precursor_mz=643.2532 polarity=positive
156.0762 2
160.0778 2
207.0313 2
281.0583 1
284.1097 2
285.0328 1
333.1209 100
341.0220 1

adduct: [2M+Na]+
formula: C18H18N2O3
smiles: c12ccccc1CCN(C(=O)NCc1ccc3c(c1)OCO3)C2
name: N-[(1,3-dioxaindan-5-yl)methyl]-1,2,3,4-tetrahydroisoquinoline-2-carboxamide
instrument: Bruker timsTOF Pro 2
collision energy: 60 eV
ccs: 239.9
